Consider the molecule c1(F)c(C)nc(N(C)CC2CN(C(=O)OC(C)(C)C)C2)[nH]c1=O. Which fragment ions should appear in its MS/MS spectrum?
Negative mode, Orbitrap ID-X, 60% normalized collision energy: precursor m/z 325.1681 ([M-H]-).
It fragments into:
weak, below 5%: 154.0414, 166.0412
medium, 5-30%: 73.0652 [C4H9O-], 127.0306, 156.0570, 225.1147
strong, above 30% of base peak: 41.9980 [CNO-], 57.0340 [C3H5O-], 196.0882
